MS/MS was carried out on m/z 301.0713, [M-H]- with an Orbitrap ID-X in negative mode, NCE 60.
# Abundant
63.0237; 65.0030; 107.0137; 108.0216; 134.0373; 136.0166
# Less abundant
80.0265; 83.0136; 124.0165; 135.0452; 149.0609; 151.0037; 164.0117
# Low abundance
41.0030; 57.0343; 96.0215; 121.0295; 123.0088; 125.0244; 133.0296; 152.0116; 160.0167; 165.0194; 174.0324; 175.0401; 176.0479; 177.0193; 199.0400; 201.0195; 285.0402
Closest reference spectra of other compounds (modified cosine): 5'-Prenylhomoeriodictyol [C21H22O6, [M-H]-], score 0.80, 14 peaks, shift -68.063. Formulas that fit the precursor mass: C14H16F2O3S (-0.8 ppm), C16H14O6 (-1.5 ppm), C9H17ClF2N4OS (+2.0 ppm), C8H16ClFN4O5 (-2.5 ppm), C12H11ClN8 (-3.1 ppm); 29 CHNOPSFCl formulas within 5 ppm. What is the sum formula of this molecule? C16H14O6. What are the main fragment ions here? 136.0166 C7H4O3-; 134.0373 C8H6O2-; 108.0216 C6H4O2-; 107.0137 C6H3O2-; 63.0237 C5H3-. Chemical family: Flavonoids / O-methylated flavonoids. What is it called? Homoeriodictyol. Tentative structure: COc1cc(C2CC(=O)c3c(O)cc(O)cc3O2)ccc1O. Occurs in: Eriodictyon californicum, Viscum angulatum, Tanacetum sibiricum, Eriodictyon angustifolium, among others.
